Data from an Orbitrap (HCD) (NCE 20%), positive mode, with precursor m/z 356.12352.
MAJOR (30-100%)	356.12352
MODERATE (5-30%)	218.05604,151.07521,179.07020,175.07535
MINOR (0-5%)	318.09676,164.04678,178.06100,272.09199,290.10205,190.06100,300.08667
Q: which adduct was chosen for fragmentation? [M+H]+. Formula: C18H17N3O5. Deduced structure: COc1ccc(OC)c(C(=O)Cn2cccc(-c3nc(C)no3)c2=O)c1.
